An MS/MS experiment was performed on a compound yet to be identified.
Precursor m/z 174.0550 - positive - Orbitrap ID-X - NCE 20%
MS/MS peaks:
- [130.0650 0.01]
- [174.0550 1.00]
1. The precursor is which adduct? [M+H]+
2. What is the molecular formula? C10H7NO2
3. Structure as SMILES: n1cccc2c(C(=O)O)cccc12
4. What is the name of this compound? Quinoline-5-carboxylic acid
